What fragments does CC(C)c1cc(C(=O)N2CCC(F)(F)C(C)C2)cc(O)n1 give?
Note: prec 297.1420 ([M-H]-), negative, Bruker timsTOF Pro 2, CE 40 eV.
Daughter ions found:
[[94.0305,6%],[108.0823,17%],[135.0698,11%],[136.0767,49%],[163.0851,4%],[163.0887,4%],[191.0819,9%],[229.1316,4%],[229.1375,10%],[235.0906,4%],[249.1403,13%],[255.0955,12%],[257.1305,4%],[269.1506,8%],[277.1363,63%],[297.1429,100%]]
